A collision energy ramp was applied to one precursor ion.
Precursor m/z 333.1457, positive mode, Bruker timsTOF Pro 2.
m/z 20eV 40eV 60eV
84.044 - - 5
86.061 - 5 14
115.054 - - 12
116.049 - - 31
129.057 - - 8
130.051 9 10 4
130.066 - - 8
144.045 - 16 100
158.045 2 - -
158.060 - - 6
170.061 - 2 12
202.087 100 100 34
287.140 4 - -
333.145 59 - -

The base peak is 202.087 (C12H12NO2+) when the collision energy is low and 144.045 (C9H6NO+) when it is high.
{"adduct": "[M+H]+", "fragments": "202.087 C12H12NO2+, 170.061 C11H8NO+, 144.045 C9H6NO+, 116.049 C8H6N+, 115.054 C9H7+, 86.061 C4H8NO+", "formula": "C17H20N2O5", "smiles": "COCCn1cc(C(=O)N2CCOC(C(=O)O)C2)c2ccccc21", "name": "4-[1-(2-methoxyethyl)-1H-indole-3-carbonyl]morpholine-2-carboxylic acid"}
